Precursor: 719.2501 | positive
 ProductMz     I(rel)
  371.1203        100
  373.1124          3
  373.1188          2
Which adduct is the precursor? [2M+Na]+
Neutral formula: C18H21FN2O2S
What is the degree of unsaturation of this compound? 9
Which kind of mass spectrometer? Bruker timsTOF Pro 2
Collision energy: 60 eV
CCS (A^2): 248.1
